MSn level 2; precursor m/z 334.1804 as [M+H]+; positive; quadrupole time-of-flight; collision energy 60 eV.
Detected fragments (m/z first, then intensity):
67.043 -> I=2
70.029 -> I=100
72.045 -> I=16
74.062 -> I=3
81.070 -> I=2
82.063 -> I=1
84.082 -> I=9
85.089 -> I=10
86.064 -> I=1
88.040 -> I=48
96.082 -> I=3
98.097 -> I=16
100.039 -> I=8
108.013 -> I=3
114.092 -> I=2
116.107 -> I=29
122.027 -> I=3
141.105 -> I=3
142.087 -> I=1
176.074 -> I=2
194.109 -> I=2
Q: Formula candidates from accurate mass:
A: C12H21F2N7O2 (+1.9 ppm), C14H27N3O4S (+2.7 ppm), C14H27F4NOS (-5.5 ppm), C10H20F5N7 (+9.3 ppm); 32 CHNOPSFCl formulas within 10 ppm
Q: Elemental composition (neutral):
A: C14H27N3O4S
Q: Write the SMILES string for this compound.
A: CCC1COCCN1C(=O)NCC1CCN(S(C)(=O)=O)CC1
